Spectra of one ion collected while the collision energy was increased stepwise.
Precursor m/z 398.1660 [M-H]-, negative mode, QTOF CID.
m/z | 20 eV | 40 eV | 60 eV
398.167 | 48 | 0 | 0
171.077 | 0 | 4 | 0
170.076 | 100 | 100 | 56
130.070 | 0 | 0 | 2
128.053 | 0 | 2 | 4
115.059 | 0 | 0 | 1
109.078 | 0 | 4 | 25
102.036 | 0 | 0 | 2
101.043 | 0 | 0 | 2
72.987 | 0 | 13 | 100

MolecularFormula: C20H25N5O2S. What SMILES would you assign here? CC(C)CCc1nnc(NC(=O)NC2(c3ccc(C#N)cc3)CCOCC2)s1.
